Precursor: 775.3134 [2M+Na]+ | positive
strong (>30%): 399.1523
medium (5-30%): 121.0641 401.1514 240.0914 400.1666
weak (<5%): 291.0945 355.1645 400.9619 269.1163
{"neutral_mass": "376.1634", "formula": "C19H24N2O6", "precursor_ion": "C38H48N4NaO12+", "smiles": "C(c1ccc(OC)cc1)N1CC(C(=O)N2CCOC(CC(=O)O)C2)CC1=O", "name": "2-(4-{1-[(4-methoxyphenyl)methyl]-5-oxopyrrolidine-3-carbonyl}morpholin-2-yl)acetic acid", "instrument": "Bruker timsTOF Pro 2", "collision_energy": "60 eV", "ccs": "249.6"}
